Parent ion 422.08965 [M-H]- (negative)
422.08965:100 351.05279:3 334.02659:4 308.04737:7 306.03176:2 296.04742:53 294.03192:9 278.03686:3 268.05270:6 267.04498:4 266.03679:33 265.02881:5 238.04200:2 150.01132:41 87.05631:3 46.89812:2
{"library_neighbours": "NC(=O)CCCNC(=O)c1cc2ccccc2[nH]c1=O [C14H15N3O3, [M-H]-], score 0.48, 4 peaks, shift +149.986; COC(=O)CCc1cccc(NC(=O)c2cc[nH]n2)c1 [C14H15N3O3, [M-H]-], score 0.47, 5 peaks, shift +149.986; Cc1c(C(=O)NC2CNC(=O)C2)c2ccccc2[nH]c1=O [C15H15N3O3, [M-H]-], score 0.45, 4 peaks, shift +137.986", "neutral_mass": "423.0986", "formula": "C22H18ClN3O4", "fragments": "351.05279 C19H12ClN2O3-; 294.03192 C17H9ClNO2-; 268.05270 C16H11ClNO-; 150.01132 C8H5ClN-", "smiles": "CN1CC(=O)N2C(Cc3cc4c(cc3C2c2c[nH]c3ccc(Cl)cc23)OCO4)C1=O", "instrument": "Orbitrap ID-X", "collision_energy": "merged NCE 20/30/60"}
